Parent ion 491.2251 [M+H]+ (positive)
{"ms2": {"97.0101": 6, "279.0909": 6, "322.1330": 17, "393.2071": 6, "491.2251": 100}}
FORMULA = C23H34N6O2S2
FRAGMENTS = 393.2071 C18H29N6O2S+; 322.1330 C14H20N5O2S+; 279.0909 C12H15N4O2S+; 97.0101 C5H5S+
RDBE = 10
SMILES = CCCCN(CCNC(=O)C1CCCN(c2nnc(N3CCCC3=O)s2)C1)Cc1cccs1
INSTRUMENT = Orbitrap ID-X
COLLISION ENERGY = NCE 20%
